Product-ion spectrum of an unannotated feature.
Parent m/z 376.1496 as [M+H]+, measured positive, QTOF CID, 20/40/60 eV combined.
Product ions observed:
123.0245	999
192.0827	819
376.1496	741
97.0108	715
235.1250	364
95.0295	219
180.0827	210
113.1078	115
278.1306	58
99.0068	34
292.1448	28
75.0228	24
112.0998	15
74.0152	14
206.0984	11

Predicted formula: C19H22FN3O2S. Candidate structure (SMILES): O=C(CN1CCCN(C(=O)c2ccc(F)cc2)CC1)NCc1cccs1.
